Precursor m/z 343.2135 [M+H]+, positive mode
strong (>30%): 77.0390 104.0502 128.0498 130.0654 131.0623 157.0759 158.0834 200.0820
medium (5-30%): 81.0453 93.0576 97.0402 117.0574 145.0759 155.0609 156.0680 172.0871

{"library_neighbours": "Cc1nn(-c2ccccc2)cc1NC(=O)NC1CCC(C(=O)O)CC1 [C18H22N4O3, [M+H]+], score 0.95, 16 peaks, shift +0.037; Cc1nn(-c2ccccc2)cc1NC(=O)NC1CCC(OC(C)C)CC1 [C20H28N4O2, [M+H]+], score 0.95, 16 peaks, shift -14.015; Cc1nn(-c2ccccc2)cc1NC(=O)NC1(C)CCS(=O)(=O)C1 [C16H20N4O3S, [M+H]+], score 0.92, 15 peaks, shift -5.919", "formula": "C19H26N4O2", "diagnostic_ions": "77.0390 = phenyl", "groups": "urea; benzene ring; pyrazole", "name": "3-(3-methyl-1-phenyl-1H-pyrazol-4-yl)-1-(2,2,5,5-tetramethyloxolan-3-yl)urea", "smiles": "Cc1nn(-c2ccccc2)cc1NC(=O)NC1CC(C)(C)OC1(C)C", "instrument": "Bruker timsTOF Pro 2", "collision_energy": "60 eV", "ccs": "198.1"}
